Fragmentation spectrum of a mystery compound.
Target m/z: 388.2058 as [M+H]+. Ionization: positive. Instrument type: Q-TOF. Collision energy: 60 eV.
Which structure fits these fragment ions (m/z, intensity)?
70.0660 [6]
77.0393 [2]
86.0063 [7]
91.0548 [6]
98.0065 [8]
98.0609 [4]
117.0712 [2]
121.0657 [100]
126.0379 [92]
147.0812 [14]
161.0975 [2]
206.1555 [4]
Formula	C21H29N3O2S
Smiles	COc1ccc(C2CCCCCN2C(=O)CNC(C)(C)c2nccs2)cc1
